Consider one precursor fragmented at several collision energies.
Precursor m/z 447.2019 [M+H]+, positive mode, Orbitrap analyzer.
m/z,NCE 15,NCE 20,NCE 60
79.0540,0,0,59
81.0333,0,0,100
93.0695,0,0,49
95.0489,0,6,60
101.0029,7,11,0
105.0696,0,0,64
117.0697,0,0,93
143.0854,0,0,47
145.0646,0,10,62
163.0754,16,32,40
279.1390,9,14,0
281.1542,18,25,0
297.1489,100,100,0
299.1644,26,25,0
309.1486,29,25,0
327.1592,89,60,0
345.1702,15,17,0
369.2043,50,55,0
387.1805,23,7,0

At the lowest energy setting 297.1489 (C19H21O3+) is the base peak; at the highest, 81.0333 (C5H5O+) is.
FRAGMENTS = 387.1805 C22H27O6+; 345.1702 C20H25O5+; 327.1592 C20H23O4+; 309.1486 C20H21O3+; 299.1644 C19H23O3+; 297.1489 C19H21O3+; 281.1542 C19H21O2+; 279.1390 C19H19O2+
FORMULA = C24H30O8
CLASS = Dicarboxylic acids and derivatives
SMILES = CC(=O)OCC12C(=O)CC(C)C3(CC(c4ccoc4)OC3OC(C)=O)C1CCCC21CO1
NAME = Gnaphalidin
REPORTED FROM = Teucrium gnaphalodes
